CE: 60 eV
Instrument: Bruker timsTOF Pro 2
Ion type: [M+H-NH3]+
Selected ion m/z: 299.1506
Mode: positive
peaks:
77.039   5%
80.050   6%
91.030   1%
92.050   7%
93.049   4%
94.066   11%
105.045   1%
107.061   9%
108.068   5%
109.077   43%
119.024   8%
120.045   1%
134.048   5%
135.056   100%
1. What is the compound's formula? C16H21N5O2
2. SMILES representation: COc1ccc(CN2CC(C(N)=O)C(c3cnn(C)c3)C2)cn1
